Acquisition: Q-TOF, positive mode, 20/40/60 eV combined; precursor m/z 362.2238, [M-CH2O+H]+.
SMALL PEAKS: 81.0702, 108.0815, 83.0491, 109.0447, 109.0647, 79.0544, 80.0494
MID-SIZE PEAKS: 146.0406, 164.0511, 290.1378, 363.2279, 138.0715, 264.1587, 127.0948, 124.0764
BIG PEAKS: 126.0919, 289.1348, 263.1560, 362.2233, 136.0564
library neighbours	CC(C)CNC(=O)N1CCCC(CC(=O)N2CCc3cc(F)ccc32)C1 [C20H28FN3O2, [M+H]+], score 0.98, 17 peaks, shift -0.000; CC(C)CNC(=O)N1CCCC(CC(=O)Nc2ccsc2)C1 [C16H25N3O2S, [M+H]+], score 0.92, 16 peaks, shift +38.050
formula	C24H29N3O2
precursor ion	C23H28N3O+
smiles	O=C(NCCc1ccccc1)c1ccc(NC(=O)N2CCC(C3CCC3)C2)cc1
name	3-cyclobutyl-N-{4-[(2-phenylethyl)carbamoyl]phenyl}pyrrolidine-1-carboxamide
